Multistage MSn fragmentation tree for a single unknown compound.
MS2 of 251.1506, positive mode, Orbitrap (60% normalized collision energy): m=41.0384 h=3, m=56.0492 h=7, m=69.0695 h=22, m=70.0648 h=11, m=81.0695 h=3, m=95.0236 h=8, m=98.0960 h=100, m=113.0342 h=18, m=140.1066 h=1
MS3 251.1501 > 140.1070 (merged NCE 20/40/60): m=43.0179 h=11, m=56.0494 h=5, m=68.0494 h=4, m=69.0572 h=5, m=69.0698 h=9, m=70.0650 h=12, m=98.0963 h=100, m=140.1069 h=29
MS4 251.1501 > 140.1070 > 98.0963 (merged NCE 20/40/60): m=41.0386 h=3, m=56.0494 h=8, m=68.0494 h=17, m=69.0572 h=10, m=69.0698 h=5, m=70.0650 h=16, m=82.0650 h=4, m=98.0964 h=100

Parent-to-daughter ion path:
C12H19N4O2+ -(C4H5N3O)-> C8H14NO+ -(C2H2O)-> C6H12N+
{"adduct": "[M+H]+", "formula": "C12H18N4O2", "smiles": "CC(=O)N1CCC(NC(=O)c2cnc[nH]2)C(C)C1"}
